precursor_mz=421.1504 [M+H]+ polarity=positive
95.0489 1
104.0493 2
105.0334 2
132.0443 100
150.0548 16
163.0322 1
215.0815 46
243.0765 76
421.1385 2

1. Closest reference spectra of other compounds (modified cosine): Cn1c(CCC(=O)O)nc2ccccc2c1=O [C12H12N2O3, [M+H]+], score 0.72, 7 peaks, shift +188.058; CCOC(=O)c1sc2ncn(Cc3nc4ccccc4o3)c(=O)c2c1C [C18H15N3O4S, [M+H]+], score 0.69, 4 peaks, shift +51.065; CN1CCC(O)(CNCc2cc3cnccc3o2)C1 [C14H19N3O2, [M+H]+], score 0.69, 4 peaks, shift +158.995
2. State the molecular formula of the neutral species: C22H20N4O5
3. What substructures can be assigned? methoxy, benzene ring, pyrimidine
4. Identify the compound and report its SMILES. COc1ccc(OC)c(-c2noc(Cn3c(=O)n(C4CC4)c(=O)c4ccccc43)n2)c1
5. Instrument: Orbitrap ID-X
6. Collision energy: merged NCE 15/20/60
